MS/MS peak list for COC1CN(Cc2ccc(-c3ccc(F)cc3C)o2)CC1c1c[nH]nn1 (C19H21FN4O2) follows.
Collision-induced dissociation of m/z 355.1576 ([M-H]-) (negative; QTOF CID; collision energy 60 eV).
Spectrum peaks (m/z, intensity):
Intense: 108.0570 [C5H6N3-], 107.0492 [C7H7O-], 135.0674 [C6H7N4-], 109.0285. Moderate: 161.0407 [C10H6FO-], 133.0500 [C6H5N4-], 167.0927 [C7H11N4O-], 104.0378 [C6H4N2-], 109.0457 [C7H6F-], 124.0508 [C5H6N3O-]. Faint: 106.0411 [C5H4N3-], 184.0563 [C12H7FN-], 116.0491, 78.0345 [C5H4N-], 202.0677 [C12H9FNO-], 91.0301 [C5H3N2-].
Collision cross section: 192.8
